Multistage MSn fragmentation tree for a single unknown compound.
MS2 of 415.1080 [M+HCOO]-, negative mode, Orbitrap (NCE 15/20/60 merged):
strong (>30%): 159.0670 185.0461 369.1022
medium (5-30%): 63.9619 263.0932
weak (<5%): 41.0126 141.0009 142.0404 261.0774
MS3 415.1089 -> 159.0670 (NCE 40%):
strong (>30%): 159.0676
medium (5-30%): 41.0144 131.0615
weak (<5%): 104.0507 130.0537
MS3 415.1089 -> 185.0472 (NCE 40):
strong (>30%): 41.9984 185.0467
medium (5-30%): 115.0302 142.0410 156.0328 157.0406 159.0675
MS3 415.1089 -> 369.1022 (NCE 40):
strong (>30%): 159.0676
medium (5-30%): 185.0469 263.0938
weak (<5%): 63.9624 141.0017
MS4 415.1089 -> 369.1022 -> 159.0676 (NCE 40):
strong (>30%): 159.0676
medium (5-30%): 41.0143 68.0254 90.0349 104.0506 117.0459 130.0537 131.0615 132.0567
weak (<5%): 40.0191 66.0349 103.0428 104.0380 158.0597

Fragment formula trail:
C19H19N4O5S- -(C11H12O5S)-> C8H7N4-
C19H19N4O5S- -(C10H14O4S)-> C9H5N4O-
C19H19N4O5S- -(CH2O2)-> C18H17N4O3S- -(C10H10O3S)-> C8H7N4-
{"formula": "C18H18N4O3S", "smiles": "CC(C)S(=O)(=O)c1ccccc1C(=O)Nc1cccc(-c2ncn[nH]2)c1"}
